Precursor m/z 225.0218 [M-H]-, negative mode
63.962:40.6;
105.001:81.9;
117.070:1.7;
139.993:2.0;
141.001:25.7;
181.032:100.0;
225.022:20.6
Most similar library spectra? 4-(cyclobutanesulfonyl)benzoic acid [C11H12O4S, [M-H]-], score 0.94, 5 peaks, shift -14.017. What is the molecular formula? C10H10O4S. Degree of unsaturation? 6. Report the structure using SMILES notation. O=C(O)c1ccc(S(=O)(=O)C2CC2)cc1. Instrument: Orbitrap ID-X. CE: NCE 20/30/60 merged.
